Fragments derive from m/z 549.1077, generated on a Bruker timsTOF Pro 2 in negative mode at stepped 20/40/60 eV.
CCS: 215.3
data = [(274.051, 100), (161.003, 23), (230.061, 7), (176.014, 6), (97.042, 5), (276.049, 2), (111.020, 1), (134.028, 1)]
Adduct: [2M-H]-
Formula: C9H13N3O5S
Fragments: 176.014 C4H6N3O3S-; 161.003 C4H5N2O3S-; 97.042 C4H5N2O-
Smiles: Cc1onc(N)c1S(=O)(=O)NC1CC(C(=O)O)C1
